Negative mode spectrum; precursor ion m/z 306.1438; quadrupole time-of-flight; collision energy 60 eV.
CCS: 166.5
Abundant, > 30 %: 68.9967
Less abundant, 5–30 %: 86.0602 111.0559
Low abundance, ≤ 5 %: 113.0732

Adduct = [M-H]-
Neutral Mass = 307.1508
Formula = C13H20F3N3O2
Fragments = 113.0732 C5H9N2O-; 111.0559 C5H7N2O-; 86.0602 C4H8NO-; 68.9967 CF3-
Groups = lactam; urea; piperazine; trifluoromethyl
Name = N-(1-cyclopentyl-2,2,2-trifluoroethyl)-4-methyl-3-oxopiperazine-1-carboxamide
Smiles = CN1CCN(C(=O)NC(C2CCCC2)C(F)(F)F)CC1=O
